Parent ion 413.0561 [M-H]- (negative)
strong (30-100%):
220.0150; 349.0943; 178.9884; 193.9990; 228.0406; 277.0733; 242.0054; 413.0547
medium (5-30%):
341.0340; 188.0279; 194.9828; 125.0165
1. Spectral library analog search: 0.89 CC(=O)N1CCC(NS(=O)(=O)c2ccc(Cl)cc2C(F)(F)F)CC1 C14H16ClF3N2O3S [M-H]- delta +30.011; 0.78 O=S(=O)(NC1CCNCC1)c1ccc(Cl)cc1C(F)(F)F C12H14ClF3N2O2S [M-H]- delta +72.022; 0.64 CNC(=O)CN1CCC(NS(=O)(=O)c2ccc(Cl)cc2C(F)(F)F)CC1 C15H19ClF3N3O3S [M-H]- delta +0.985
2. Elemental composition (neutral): C15H18ClF3N2O4S
3. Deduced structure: CCOC(=O)N1CCC(NS(=O)(=O)c2ccc(Cl)cc2C(F)(F)F)CC1
4. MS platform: Bruker timsTOF Pro 2
5. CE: 40 eV
6. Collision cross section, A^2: 189.7
